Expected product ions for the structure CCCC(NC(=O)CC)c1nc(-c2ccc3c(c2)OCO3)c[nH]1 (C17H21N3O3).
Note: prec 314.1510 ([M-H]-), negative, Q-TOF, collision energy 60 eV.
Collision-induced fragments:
| m/z | rel. int. |
|---|---|
| 72.0458 | 76 |
| 118.0299 | 45 |
| 131.0387 | 8 |
| 158.0484 | 25 |
| 159.0563 | 20 |
| 159.0646 | 4 |
| 184.0628 | 30 |
| 197.0711 | 100 |
| 198.0794 | 17 |
| 211.0872 | 5 |
| 212.0933 | 4 |
| 212.1011 | 3 |
